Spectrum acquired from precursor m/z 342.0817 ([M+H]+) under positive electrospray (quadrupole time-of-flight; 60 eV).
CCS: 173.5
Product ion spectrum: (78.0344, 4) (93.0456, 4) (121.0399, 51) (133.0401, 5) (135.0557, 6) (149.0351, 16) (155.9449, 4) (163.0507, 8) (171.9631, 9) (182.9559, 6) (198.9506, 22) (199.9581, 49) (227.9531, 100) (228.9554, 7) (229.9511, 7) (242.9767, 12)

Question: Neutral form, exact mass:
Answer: 341.0739
Question: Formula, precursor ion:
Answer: C14H21BrN3O2+
Question: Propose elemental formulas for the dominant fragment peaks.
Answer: 242.9767 C8H8BrN2O2+, 227.9531 C7H5BrN2O2+, 199.9581 C6H5BrN2O+, 198.9506 C6H4BrN2O+, 171.9631 C5H5BrN2+
Question: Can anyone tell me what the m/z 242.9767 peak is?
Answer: C8H8BrN2O2+
Question: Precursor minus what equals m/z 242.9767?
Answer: C6H13N
Question: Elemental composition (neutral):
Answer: C14H20BrN3O2
Question: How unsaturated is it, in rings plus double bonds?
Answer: 6
Question: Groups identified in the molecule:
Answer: methoxy, urea, pyridine, pyrrolidine, aryl bromide
Question: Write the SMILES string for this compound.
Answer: CCC1CCCN1C(=O)Nc1cnc(OC)c(Br)c1C
